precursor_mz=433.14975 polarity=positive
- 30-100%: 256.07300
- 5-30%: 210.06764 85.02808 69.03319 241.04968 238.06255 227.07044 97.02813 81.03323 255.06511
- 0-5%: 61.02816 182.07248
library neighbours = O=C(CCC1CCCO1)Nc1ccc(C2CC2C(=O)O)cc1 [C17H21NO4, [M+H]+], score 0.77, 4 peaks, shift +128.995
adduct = [M+H]+
formula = C22H24O9
fragments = 256.07300 C15H12O4+, 210.06764 C14H10O2+, 85.02808 C4H5O2+
name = Homonataloin B
smiles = COc1c(O)ccc2c1C(=O)c1c(O)cc(C)cc1C2C1OC(CO)C(O)C(O)C1O
main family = Asphodelaceae
instrument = Orbitrap ID-X
collision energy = NCE 60
